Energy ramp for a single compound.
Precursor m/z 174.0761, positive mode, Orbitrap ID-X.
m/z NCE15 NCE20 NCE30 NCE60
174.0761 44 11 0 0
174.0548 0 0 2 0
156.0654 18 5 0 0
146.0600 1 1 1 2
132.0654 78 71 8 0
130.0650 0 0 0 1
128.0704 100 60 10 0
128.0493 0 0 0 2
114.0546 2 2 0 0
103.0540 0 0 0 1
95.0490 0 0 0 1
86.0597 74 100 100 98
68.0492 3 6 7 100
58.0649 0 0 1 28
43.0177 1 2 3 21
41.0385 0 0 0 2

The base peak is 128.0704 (C6H10NO2+) when the collision energy is low and 68.0492 (C4H6N+) when it is high.
Adduct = [M+H]+
Formula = C7H11NO4
Smiles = CC(=O)N1CC(O)CC1C(=O)O
